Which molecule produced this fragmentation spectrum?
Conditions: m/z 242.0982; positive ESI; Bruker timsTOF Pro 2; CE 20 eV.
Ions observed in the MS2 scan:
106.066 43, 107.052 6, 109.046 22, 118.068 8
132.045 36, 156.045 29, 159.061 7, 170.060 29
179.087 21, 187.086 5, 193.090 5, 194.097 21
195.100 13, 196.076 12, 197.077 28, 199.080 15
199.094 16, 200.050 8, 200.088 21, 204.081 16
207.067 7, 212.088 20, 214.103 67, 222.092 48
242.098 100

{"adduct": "[M+H-CH3OH]+", "formula": "C16H16FNO2", "name": "2-(3-fluorophenyl)-N-[3-(methoxymethyl)phenyl]acetamide", "smiles": "COCc1cccc(NC(=O)Cc2cccc(F)c2)c1"}
